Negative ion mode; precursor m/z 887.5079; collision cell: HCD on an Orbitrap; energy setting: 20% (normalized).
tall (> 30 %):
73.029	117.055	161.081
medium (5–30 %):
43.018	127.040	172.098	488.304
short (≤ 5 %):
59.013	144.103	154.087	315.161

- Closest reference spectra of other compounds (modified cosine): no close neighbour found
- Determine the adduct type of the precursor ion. [M+HCOO]-
- Determine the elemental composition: C43H74N2O14
- What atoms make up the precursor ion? C44H75N2O16-
- Fragment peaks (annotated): 172.098 C8H14NO3-, 161.081 C7H13O4-, 154.087 C8H12NO2-, 127.040 C6H7O3-, 117.055 C5H9O3-, 73.029 C3H5O2-, 59.013 C2H3O2-, 43.018 C2H3O-
- Class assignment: Carbohydrates and carbohydrate conjugates
- Please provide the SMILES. COC1C(O)CC(=O)OC(C)CC=CC=CC(OC2CCC(N(C)C)C(C)O2)C(C)CC(CC=O)C1OC1OC(C)C(OC2CC(C)(O)C(O)C(C)O2)C(N(C)C)C1O
- Exam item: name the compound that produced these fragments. Spiramycin
